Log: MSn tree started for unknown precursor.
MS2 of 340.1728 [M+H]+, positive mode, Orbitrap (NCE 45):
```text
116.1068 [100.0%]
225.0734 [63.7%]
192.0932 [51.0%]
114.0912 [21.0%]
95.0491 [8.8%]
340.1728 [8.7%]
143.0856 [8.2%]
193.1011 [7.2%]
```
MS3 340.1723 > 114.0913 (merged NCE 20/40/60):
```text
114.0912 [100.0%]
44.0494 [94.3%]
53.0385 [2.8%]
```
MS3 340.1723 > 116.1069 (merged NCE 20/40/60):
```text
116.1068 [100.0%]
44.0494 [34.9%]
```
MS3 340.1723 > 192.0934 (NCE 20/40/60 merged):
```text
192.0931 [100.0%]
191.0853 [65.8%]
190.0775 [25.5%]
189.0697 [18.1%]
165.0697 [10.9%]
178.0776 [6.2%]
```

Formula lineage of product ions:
C21H26NOS+ -(C15H14S)-> C6H12NO+
C21H26NOS+ -(C15H12S)-> C6H14NO+
C21H26NOS+ -(C6H14NOS)-> C15H12+
1. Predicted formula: C21H25NOS
2. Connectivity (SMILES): Cc1ccc2c(c1)C(OC1CCN(C)CC1)c1ccccc1CS2
